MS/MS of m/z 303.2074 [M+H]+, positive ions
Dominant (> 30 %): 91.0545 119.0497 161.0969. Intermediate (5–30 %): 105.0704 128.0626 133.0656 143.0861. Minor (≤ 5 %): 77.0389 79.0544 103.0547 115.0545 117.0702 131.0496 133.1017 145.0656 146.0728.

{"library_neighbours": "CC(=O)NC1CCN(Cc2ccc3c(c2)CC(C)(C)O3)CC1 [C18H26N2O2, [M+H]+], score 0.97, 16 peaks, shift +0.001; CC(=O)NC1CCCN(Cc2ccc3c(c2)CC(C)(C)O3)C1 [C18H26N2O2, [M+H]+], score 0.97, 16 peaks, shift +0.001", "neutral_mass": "302.1994", "candidate_formulas": "C18H26N2O2 (+2.3 ppm), C16H31O3P (-3.2 ppm), C13H27ClN6 (+5.1 ppm), C11H23FN8O (+7.4 ppm), C15H30N2O2S (-8.9 ppm); 11 CHNOPSFCl formulas within 10 ppm", "formula": "C18H26N2O2", "precursor_ion": "C18H27N2O2+", "rdbe": "7", "groups": "amide; tertiary amine; benzene ring; piperidine", "name": "1-[(2,2-dimethyl-2,3-dihydro-1-benzofuran-5-yl)methyl]-N-methylpiperidine-4-carboxamide", "smiles": "CNC(=O)C1CCN(Cc2ccc3c(c2)CC(C)(C)O3)CC1", "instrument": "Bruker timsTOF Pro 2", "collision_energy": "60 eV", "ccs": "179.1"}
